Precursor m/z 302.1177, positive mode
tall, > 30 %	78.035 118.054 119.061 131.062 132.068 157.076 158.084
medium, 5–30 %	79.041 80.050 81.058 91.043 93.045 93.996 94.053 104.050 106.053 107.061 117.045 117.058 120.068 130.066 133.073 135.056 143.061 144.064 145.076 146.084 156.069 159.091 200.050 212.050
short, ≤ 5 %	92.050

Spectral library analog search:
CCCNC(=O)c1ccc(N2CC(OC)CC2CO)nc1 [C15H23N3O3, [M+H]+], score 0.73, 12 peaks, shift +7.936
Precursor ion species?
[M+H]+
neutral_monoisotopic_mass:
301.1096
Neutral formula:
C12H19N3O4S
Fragmentation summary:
212.050 C8H10N3O2S+, 158.084 C10H10N2+, 157.076 C10H9N2+, 131.062 C8H7N2+, 120.068 C7H8N2+, 119.061 C7H7N2+, 118.054 C7H6N2+, 78.035 C5H4N+
Notes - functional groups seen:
alcohol, methoxy, sulfonamide, pyridine, pyrrolidine
Structural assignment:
CNS(=O)(=O)c1ccc(N2CC(OC)CC2CO)nc1
Instrument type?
Bruker timsTOF Pro 2
Collision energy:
60 eV
CCS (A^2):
170.3
